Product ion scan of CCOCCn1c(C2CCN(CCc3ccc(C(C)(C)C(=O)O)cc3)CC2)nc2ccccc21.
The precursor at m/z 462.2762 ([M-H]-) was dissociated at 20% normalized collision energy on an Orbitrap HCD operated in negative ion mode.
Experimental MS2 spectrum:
strong (>30%): 226.134 [C14H16N3-] 346.227 372.243 [C25H30N3-]
medium (5-30%): 462.274
